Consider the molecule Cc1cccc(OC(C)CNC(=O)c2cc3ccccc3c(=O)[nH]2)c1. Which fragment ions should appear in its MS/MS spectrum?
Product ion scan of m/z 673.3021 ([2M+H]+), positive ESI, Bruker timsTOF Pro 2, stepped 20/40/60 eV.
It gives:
# HIGH
337.1546 [C20H21N2O3+] / 229.0979 [C13H13N2O2+] / 172.0393 [C10H6NO2+]
# MID
144.0449 [C9H6NO+]
# LOW
212.0722 [C13H10NO2+] / 211.0862 [C13H11N2O+]
